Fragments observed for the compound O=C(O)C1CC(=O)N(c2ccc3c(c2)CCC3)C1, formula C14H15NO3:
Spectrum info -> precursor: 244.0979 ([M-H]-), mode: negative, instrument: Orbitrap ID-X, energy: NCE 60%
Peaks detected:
high [30-100%]: 55.0184 99.0082 132.0812. mid [5-30%]: 67.0185 130.0658.
